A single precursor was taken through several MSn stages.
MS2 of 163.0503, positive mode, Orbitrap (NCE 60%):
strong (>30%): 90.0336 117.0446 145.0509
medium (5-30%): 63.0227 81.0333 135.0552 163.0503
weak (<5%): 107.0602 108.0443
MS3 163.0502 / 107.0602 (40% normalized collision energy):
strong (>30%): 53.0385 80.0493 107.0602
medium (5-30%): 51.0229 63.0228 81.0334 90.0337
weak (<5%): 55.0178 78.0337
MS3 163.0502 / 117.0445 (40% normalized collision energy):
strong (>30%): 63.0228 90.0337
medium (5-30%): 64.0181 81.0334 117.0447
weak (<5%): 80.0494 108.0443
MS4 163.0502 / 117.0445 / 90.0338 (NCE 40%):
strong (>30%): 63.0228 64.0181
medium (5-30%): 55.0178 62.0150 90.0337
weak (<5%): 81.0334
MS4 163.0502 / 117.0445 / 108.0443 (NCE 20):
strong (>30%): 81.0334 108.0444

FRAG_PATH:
C8H7N2O2+, minus C2O2 gives C6H7N2+
C8H7N2O2+, minus CH2O2 gives C7H5N2+, minus CHN gives C6H4N+
Q: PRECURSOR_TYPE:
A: [M+H]+
Q: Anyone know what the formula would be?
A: C8H6N2O2
Q: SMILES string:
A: O=C(O)c1cccc2[nH]cnc12
